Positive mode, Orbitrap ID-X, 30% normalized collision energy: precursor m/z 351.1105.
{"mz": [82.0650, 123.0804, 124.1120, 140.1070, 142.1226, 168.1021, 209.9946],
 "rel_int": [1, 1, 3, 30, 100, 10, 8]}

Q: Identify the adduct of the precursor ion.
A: [M+H]+
Q: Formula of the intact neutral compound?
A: C13H17F3N4O2S
Q: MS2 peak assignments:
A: 168.1021 C9H14NO2+; 142.1226 C8H16NO+; 140.1070 C8H14NO+
Q: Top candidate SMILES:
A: FC(F)(F)Cc1nnc(NC(=O)N2CCCC2C2CCCO2)s1
